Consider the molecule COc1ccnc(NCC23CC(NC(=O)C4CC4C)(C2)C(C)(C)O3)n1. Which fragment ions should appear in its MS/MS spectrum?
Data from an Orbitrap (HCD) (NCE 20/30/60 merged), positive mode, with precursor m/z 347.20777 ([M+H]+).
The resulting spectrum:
<peak mz="55.05399" i="26"/> [C4H7+]
<peak mz="83.04882" i="25"/> [C5H7O+]
<peak mz="122.09611" i="57"/> [C8H12N+]
<peak mz="138.06593" i="21"/> [C6H8N3O+]
<peak mz="230.12887" i="19"/> [C13H16N3O+]
<peak mz="247.15533" i="100"/> [C13H19N4O+]
<peak mz="329.19724" i="33"/> [C18H25N4O2+]
<peak mz="347.20767" i="38"/> [C18H27N4O3+]
